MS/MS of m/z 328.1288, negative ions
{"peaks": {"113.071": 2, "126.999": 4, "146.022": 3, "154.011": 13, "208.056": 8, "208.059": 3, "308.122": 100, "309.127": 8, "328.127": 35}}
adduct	[M-H]-
candidate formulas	C15H18F3N3O2 (+2.9 ppm), C13H29ClNO2PS (+4.7 ppm), C8H15F4N9O (+7.6 ppm); 48 CHNOPSFCl formulas within 10 ppm
formula	C15H18F3N3O2
precursor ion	C15H17F3N3O2-
fragments	308.122 C15H16F2N3O2-, 154.011 C7H2F2NO-, 146.022 C6H3F3N-
neutral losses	FH (hydrogen fluoride) to 308.122
name	N1,N1-dimethyl-N4-(2,4,5-trifluorophenyl)piperidine-1,4-dicarboxamide
smiles	CN(C)C(=O)N1CCC(C(=O)Nc2cc(F)c(F)cc2F)CC1
instrument	Bruker timsTOF Pro 2
collision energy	stepped 20/40/60 eV
ccs	177.7
